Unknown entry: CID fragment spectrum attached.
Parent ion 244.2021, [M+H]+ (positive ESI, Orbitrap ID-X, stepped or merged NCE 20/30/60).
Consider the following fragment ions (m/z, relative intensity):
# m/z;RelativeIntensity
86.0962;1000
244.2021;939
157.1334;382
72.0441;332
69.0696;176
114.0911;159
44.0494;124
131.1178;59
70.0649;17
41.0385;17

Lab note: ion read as [M+H]+, so M = 244.2021 - 1.0073 = 243.1948 Da.
Only C12H25N3O2 is consistent with the accurate mass at 5 ppm (+0.6 ppm, RDBE 2).
Fragment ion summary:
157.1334 C8H17N2O+, loss of morpholine (C4H9NO)
114.0911 C6H12NO+, loss of C6H14N2O
86.0962 C5H12N+, loss of C7H14N2O2; leucine/isoleucine immonium
72.0441 C3H6NO+, loss of C9H20N2O
69.0696 C5H9+, loss of C7H17N3O2
Output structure CCC(C)C(N)C(=O)NCCN1CCOCC1, formula C12H25N3O2.
